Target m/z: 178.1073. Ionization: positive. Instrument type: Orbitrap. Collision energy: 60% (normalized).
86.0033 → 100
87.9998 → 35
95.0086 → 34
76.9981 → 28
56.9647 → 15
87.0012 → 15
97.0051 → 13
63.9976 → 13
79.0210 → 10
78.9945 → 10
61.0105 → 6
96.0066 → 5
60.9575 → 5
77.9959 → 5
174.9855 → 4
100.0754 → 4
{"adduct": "[M+H-H2O]+", "formula": "C7H17NO5", "smiles": "CNCC(O)C(O)C(O)C(O)CO", "name": "meglumine"}
